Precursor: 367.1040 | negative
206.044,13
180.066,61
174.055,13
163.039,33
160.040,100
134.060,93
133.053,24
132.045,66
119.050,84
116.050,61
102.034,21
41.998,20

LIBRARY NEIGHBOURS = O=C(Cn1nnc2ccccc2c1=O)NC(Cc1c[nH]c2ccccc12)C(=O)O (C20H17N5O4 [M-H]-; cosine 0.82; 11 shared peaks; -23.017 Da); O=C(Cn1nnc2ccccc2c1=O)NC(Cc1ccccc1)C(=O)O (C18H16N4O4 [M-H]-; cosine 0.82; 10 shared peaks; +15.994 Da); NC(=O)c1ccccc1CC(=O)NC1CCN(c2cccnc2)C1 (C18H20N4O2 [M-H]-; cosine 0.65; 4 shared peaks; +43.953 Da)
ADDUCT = [M-H]-
NEUTRAL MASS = 368.1121
CANDIDATE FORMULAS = C13H17ClN8O3 (+0.2 ppm), C18H16N4O5 (-2.2 ppm), C16H15F3N4O3 (+4.5 ppm); 63 CHNOPSFCl formulas within 5 ppm
FORMULA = C18H16N4O5
SMILES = O=C(Cn1nnc2ccccc2c1=O)NC(Cc1ccc(O)cc1)C(=O)O
INSTRUMENT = Orbitrap ID-X, MSn scans merged into one pseudo-MS2
COLLISION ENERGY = NCE 20/30/40/60 merged
